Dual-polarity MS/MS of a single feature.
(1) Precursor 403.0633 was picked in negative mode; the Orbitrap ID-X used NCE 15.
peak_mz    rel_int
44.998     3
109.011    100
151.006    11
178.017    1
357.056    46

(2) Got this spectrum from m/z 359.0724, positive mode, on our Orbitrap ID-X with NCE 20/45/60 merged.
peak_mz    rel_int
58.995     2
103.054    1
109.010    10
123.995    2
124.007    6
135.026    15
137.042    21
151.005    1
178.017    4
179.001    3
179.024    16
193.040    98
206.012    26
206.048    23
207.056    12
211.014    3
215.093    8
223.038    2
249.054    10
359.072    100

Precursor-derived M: 358.0651 from 403.0633 as [M+HCOO]-; 358.0651 from 359.0724 as [M+H]+.
Which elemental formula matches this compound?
C17H15ClN4OS
SMILES:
O=C(NCCSc1ccccc1)c1cc(-n2cnnc2)ccc1Cl
